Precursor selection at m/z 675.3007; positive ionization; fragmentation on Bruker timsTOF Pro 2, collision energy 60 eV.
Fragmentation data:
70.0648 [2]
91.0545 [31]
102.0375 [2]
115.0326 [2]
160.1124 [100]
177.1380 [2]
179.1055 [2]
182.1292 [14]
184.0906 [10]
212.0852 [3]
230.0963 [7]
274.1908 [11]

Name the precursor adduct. [2M+H]+
Uncharged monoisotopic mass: 337.1460
Provide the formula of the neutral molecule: C16H23N3O3S
Composition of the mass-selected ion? C32H47N6O6S2+
Enter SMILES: c1(CS(=O)(=O)N2CCCC2C(=O)N2CCNCC2)ccccc1
